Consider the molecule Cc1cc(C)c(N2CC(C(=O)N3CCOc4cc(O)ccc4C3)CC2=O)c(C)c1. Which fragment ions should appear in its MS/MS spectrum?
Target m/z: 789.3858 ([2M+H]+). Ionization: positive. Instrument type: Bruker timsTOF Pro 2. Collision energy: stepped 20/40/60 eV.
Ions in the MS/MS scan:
(148.1130,18)
(248.0920,9)
(395.1974,100)
